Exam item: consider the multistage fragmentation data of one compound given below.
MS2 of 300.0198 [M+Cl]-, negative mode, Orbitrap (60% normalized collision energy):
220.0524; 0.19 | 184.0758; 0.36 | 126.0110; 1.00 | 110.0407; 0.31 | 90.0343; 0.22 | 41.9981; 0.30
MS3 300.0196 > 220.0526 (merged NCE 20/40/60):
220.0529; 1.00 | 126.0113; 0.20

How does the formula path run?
C13H12Cl2NO3- -(CHClO2)-> C12H11ClNO-
Formula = C13H12ClNO3
Smiles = O=C(O)c1ccc(NC(=O)C2CC=CC2)cc1Cl
